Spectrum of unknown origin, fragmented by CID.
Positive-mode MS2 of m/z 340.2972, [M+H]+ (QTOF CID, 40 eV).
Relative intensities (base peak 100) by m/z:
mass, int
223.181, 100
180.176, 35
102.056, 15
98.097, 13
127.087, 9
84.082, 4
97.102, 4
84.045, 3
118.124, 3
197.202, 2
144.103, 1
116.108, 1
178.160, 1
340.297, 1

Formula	C19H37N3O2
Smiles	C1CCCC(CN2CCC(NC(=O)N(CC(C)O)C(C)C)CC2)C1
